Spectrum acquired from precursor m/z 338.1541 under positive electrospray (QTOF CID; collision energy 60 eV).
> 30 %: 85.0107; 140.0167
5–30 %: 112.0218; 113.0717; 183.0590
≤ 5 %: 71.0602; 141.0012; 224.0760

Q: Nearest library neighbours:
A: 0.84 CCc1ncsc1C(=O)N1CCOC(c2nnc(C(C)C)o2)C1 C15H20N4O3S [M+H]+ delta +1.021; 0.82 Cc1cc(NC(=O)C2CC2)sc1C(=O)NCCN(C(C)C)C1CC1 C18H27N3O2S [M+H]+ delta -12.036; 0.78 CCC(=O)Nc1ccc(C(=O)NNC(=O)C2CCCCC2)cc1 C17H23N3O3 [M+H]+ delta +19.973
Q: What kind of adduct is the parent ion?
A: [M+H]+
Q: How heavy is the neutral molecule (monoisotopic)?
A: 337.1460
Q: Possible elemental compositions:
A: C9H23N9OS2 (+0.4 ppm), C16H23N3O3S (+2.4 ppm), C14H25FNO5P (+4.1 ppm), C17H16FN7 (+5.0 ppm), C15H22F3NO4 (-9.7 ppm); 47 CHNOPSFCl formulas within 10 ppm
Q: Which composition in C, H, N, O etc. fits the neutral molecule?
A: C16H23N3O3S
Q: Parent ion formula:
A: C16H24N3O3S+
Q: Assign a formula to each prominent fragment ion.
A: 183.0590 C8H11N2OS+; 140.0167 C6H6NOS+; 113.0717 C5H9N2O+; 112.0218 C5H6NS+
Q: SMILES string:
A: Cc1cc(NC(=O)C(C)(C)C)sc1C(=O)N1CCNC(=O)C1C
